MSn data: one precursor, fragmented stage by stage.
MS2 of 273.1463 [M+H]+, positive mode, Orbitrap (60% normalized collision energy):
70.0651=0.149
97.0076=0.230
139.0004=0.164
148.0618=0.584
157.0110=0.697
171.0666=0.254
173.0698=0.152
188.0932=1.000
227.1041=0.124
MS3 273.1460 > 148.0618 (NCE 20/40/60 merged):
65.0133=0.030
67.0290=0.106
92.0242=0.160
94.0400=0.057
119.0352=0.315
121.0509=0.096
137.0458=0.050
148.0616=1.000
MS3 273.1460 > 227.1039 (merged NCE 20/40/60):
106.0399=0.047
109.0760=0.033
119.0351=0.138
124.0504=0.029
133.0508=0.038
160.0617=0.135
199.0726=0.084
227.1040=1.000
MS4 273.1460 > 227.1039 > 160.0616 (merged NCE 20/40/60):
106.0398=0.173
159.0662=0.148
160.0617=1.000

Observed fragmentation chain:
C13H17N6O+ -(C7H11NO)-> C6H6N5+
C13H17N6O+ -(C2H6O)-> C11H11N6+ -(C4H5N)-> C7H6N5+
1. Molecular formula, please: C13H16N6O
2. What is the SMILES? O=C1CCCN1C1CCN(c2ncnc3nc[nH]c23)C1
